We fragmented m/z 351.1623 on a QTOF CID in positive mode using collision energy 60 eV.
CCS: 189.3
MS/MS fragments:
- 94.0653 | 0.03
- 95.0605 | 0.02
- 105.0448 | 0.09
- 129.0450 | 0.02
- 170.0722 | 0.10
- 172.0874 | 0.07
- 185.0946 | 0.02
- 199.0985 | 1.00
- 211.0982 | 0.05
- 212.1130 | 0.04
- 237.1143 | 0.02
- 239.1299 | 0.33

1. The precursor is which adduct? [M+H]+
2. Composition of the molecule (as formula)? C20H19FN4O
3. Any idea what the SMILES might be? Cc1cc(N2CCC(Oc3cccc(F)c3)C2)nc(-c2cccnc2)n1
